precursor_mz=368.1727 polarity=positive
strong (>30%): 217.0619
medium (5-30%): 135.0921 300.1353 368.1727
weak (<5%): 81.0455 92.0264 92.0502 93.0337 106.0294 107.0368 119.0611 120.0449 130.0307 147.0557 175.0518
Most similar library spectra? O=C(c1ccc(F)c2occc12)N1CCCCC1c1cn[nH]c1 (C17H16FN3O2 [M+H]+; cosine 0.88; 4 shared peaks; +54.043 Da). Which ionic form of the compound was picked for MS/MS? [M+H]+. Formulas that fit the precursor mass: C19H21N5O3 (+2.7 ppm), C10H26N9O2PS (-3.7 ppm), C13H22N9O2P (+5.5 ppm), C14H30ClN5S2 (+6.3 ppm), C18H25NO7 (+6.3 ppm); 55 CHNOPSFCl formulas within 10 ppm. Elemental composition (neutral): C19H21N5O3. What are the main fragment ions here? 300.1353 C16H18N3O3+, 217.0619 C11H9N2O3+, 147.0557 C8H7N2O+, 135.0921 C8H11N2+, 119.0611 C7H7N2+. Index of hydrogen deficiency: 12. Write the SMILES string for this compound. Cc1nc(COc2cccc(C(=O)N3CCCCC3c3cn[nH]c3)c2)no1. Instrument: Bruker timsTOF Pro 2. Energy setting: stepped 20/40/60 eV. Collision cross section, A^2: 188.7.
